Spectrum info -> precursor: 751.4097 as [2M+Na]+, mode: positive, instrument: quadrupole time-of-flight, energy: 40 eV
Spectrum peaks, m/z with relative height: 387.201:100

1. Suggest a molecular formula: C18H28N4O4
